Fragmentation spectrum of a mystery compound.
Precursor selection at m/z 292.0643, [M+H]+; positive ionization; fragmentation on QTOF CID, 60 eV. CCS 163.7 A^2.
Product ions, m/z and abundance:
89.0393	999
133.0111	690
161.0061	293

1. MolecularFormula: C14H13NO4S
2. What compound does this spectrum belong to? 4-(1-benzothiophene-2-carbonyl)morpholine-3-carboxylic acid
3. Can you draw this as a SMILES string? O=C(O)C1COCCN1C(=O)c1cc2ccccc2s1
